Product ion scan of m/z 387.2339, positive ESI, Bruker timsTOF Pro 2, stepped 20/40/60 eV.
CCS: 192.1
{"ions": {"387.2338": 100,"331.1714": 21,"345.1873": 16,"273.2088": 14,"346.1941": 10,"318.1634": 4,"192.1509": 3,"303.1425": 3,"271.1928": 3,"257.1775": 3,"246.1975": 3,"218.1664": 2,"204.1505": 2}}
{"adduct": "[M+H]+", "neutral_losses": "C3H6 (propene) to 345.1873", "formula": "C20H30N6S", "groups": "secondary amine; piperidine; pyrimidine", "smiles": "CC(C)c1cc(Sc2nnc(C3CCCNC3)n2C2CC2)nc(C(C)C)n1", "name": "4-{[4-cyclopropyl-5-(piperidin-3-yl)-4H-1,2,4-triazol-3-yl]sulfanyl}-2,6-bis(propan-2-yl)pyrimidine"}
